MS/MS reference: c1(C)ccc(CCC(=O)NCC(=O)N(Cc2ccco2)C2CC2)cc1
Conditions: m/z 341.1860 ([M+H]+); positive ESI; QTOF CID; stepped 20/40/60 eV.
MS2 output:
{81.034, 100}
{105.070, 7}
{119.086, 5}
{138.092, 12}
{147.081, 5}
{204.102, 2}
{256.133, 7}
{284.128, 5}
